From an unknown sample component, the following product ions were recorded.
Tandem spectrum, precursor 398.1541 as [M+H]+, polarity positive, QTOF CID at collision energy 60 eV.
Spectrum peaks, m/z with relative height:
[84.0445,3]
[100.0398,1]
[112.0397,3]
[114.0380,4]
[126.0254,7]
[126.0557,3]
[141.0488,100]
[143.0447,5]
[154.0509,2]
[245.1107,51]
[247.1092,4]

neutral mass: 397.1460
precursor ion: C21H24N3O3S+
fragments: 245.1107 C14H17N2S+; 141.0488 C6H9N2S+; 126.0557 C6H8NO2+; 126.0254 C5H6N2S+; 112.0397 C5H6NO2+
formula: C21H23N3O3S
rdbe: 12
groups: amide; imide; benzene ring; thiazole
smiles: CN(C(=O)CCN1C(=O)CCC1=O)c1nc2c(s1)CC(c1ccccc1)CC2
name: 3-(2,5-dioxopyrrolidin-1-yl)-N-methyl-N-(6-phenyl-4,5,6,7-tetrahydro-1,3-benzothiazol-2-yl)propanamide
